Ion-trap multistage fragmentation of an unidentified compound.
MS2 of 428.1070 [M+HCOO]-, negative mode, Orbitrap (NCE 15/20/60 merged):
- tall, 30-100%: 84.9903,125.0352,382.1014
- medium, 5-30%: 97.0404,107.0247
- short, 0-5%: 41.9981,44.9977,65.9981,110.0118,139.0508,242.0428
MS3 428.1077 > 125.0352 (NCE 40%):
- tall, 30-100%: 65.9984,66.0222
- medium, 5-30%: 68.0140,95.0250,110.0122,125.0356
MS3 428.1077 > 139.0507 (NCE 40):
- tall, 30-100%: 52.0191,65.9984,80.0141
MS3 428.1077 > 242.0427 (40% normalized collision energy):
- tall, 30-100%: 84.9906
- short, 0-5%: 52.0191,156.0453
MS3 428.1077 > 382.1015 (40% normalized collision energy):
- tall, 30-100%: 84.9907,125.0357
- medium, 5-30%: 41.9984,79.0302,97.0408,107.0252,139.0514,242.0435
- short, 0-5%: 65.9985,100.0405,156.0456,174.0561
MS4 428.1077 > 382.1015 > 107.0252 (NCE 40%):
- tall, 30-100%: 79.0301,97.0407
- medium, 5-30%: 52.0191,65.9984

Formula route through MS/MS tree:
C18H17F3N3O6- -(C13H12F3NO4)-> C5H5N2O2-
C18H17F3N3O6- -(C12H10F3NO4)-> C6H7N2O2-
C18H17F3N3O6- -(CH2O2)-> C17H15F3N3O4- -(C12H12F3NO3)-> C5H3N2O-
1. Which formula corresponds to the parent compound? C17H16F3N3O4
2. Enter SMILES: COC(=O)c1cnn(CC(=O)NC2(c3ccc(OC(F)(F)F)cc3)CC2)c1
